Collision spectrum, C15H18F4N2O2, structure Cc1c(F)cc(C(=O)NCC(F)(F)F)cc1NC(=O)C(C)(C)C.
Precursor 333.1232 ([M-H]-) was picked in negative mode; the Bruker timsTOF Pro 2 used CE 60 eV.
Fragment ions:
- {68.9951, 47} = CF3-
- {75.9999, 61} = C2F2N-
- {103.9953, 68} = C3F2NO-
- {104.0506, 89} = C7H6N-
- {107.0304, 43} = C7H4F-
- {124.0568, 1000} = C7H7FN-
- {132.0382, 648}
- {133.0458, 297}
- {152.0518, 75} = C8H7FNO-
- {187.0321, 78}
- {188.0385, 665}
- {192.0826, 109} = C11H11FNO-
- {198.0914, 116}
- {203.0741, 61}
- {208.0450, 73} = C10H6F2N2O-
- {208.1156, 236}
- {213.0818, 179}
- {218.0973, 95} = C13H13FNO-
- {234.0943, 44} = C13H13FNO2-
